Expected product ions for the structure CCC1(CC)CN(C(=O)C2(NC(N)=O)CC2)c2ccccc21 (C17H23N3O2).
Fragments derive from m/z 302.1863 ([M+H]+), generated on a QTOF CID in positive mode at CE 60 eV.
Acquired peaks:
106.066 999
99.056 321
120.081 207
134.097 144
132.081 75
119.073 71
170.098 62
93.057 62
118.064 56
156.080 54
94.065 47
130.067 46
84.045 37
103.055 36
79.055 35
146.097 35
144.080 34
117.059 33
77.039 28
117.070 27
